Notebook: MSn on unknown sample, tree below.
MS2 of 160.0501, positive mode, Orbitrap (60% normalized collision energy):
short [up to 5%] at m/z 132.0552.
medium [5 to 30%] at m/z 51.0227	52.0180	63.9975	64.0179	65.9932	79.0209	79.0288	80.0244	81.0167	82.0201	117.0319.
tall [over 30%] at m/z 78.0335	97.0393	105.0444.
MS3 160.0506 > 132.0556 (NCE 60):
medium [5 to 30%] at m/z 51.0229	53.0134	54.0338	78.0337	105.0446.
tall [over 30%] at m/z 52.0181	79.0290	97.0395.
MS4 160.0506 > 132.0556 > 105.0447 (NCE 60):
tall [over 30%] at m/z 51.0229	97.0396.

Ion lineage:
C8H6N3O+ -(CO)-> C7H6N3+ -(CHN)-> C6H5N2+
1. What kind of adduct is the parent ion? [M+H-H2O]+
2. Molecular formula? C8H7N3O2
3. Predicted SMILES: OC(=O)c1c(C)nn2cccnc12
4. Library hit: 2-methylpyrazolo[1,5-a]pyrimidine-3-carboxylic acid
